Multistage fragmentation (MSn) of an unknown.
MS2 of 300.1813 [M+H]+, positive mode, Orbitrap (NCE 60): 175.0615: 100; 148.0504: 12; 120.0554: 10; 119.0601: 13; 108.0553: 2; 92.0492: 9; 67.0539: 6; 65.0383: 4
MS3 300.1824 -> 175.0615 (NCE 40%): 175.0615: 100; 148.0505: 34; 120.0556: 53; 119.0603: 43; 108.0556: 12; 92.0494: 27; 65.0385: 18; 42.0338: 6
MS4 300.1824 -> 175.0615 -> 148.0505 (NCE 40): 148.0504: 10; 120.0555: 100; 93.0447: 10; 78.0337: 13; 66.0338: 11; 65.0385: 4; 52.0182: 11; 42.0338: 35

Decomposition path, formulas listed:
C16H22N5O+ -(C8H15N)-> C8H7N4O+ -(CHN)-> C7H6N3O+
formula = C16H21N5O
smiles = Cn1ccc(-c2[nH]ncc2C(=O)NC2CC23CCCCC3)n1
